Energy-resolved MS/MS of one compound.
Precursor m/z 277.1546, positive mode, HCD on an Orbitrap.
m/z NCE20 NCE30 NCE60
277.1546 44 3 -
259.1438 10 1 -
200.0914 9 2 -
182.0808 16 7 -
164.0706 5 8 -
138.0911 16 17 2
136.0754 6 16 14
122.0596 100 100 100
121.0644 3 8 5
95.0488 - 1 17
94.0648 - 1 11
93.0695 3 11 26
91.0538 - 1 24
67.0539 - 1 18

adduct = [M+H]+
fragments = 182.0808 C9H12NO3+; 138.0911 C8H12NO+; 136.0754 C8H10NO+; 122.0596 C7H8NO+; 95.0488 C6H7O+; 94.0648 C6H8N+; 93.0695 C7H9+; 91.0538 C7H7+
formula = C15H20N2O3
smiles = Cc1cc(C(=O)N2CCC3(CC2)CC3C(=O)O)c(C)[nH]1
